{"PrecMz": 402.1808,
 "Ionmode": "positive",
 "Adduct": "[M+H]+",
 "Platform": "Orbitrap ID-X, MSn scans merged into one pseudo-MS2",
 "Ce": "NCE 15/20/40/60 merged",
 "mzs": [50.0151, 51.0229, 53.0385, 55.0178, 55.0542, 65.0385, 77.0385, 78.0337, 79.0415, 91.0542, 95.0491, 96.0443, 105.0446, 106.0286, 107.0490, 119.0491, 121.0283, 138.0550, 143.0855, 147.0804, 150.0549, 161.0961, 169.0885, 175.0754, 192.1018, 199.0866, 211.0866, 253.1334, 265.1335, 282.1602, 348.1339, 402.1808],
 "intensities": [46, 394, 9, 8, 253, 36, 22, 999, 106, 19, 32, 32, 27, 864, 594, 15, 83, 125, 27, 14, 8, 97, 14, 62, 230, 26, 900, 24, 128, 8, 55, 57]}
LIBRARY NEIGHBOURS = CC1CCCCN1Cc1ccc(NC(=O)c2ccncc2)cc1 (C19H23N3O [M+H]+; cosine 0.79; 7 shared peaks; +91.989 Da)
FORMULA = C24H23N3O3
PRECURSOR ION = C24H24N3O3+
FRAGMENTS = 211.0866 C13H11N2O+; 106.0286 C6H4NO+; 78.0337 C5H4N+
SMILES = c1cnccc1C(=O)Nc1ccc(CNC(=O)c2ccccc2OCC2CC2)cc1
